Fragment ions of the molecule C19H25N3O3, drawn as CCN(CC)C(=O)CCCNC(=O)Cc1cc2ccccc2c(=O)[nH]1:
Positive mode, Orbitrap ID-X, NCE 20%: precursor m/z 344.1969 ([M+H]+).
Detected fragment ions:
159.149 100
142.123 82
344.197 52
186.055 40
271.108 21
74.096 16
213.091 8
185.129 8
158.060 4
141.139 3
